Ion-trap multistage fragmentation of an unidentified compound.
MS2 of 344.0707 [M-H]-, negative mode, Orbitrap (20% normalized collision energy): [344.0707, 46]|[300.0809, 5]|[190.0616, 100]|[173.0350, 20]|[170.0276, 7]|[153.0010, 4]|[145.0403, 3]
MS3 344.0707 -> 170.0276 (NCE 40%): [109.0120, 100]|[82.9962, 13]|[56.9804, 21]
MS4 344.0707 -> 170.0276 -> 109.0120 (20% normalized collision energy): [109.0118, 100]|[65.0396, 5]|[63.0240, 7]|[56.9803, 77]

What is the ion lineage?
C16H14N3O4S- -(C9H6N2O2)-> C7H8NO2S- -(CH3NO2)-> C6H5S-
Give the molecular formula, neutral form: C16H15N3O4S
Output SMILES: O=c1[nH]c2ccccc2n1CC(=O)NC(CC(=O)O)c1cccs1
